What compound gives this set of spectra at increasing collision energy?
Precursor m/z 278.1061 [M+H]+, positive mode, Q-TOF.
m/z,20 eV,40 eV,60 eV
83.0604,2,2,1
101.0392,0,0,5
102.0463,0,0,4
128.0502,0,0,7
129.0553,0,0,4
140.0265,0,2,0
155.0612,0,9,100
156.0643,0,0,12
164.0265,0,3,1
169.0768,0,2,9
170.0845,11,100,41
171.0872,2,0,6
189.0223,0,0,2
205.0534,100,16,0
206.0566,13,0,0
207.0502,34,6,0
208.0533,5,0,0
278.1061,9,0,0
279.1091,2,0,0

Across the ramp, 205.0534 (C11H10ClN2+) is the base peak at the low end and 155.0612 (C10H7N2+) at the high end.
Question: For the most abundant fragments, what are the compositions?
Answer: 205.0534 C11H10ClN2+; 170.0845 C11H10N2+; 155.0612 C10H7N2+
Question: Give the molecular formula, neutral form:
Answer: C14H16ClN3O
Question: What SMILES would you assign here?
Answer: CCC(=O)NC(c1ccc(Cl)cc1)c1nccn1C
